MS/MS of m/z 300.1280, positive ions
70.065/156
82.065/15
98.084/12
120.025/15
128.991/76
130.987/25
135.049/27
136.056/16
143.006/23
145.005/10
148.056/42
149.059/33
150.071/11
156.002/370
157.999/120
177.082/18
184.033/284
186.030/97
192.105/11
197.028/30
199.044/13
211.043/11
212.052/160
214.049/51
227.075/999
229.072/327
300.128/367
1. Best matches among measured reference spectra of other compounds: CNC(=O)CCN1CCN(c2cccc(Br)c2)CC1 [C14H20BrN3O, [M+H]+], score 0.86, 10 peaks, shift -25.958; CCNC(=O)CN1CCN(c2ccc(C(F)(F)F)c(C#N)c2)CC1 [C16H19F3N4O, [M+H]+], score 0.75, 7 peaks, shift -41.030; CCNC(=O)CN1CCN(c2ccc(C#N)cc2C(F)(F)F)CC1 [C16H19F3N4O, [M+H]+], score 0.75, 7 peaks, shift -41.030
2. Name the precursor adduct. [M+H]+
3. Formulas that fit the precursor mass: C14H19ClFN3O (+2.2 ppm), C13H24Cl2FNO (-3.9 ppm), C14H21NO4S (+5.3 ppm), C15H14FN5O (+8.3 ppm); 30 CHNOPSFCl formulas within 10 ppm
4. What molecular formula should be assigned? C14H19ClFN3O
5. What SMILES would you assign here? CNC(=O)CCN1CCN(c2ccc(F)cc2Cl)CC1
6. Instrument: Bruker timsTOF Pro 2
7. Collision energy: 20/40/60 eV combined
8. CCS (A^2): 168.6
